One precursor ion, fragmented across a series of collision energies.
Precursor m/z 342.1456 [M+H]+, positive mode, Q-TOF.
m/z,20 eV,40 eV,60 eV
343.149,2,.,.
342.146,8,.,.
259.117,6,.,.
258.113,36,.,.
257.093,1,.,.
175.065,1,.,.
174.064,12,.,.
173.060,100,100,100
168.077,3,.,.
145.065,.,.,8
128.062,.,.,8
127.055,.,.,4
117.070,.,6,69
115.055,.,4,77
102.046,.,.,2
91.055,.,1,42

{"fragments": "258.113 C15H16NO3+; 173.060 C11H9O2+; 117.070 C9H9+; 115.055 C9H7+", "formula": "C18H19N3O4", "smiles": "Cc1nnc(C2COCCN2C(=O)c2oc3c(C)cccc3c2C)o1"}
